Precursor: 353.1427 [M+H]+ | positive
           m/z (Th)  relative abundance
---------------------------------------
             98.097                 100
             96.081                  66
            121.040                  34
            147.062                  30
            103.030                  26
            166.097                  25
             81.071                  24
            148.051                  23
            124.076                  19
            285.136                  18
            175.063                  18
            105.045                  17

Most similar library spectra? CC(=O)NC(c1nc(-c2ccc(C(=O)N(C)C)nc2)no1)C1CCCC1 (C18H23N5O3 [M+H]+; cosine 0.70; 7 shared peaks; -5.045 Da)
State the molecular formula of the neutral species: C16H18F2N4O3
What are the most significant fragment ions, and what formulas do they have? 166.097 C8H12N3O+, 148.051 C7H6N3O+, 124.076 C7H10NO+, 98.097 C6H12N+, 96.081 C6H10N+, 81.071 C6H9+
Compound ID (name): N-[cyclopentyl({3-[2-(difluoromethoxy)pyridin-4-yl]-1,2,4-oxadiazol-5-yl})methyl]acetamide
SMILES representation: CC(=O)NC(c1nc(-c2ccnc(OC(F)F)c2)no1)C1CCCC1
Instrument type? Bruker timsTOF Pro 2
Which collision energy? 40 eV
Collision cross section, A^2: 188.5
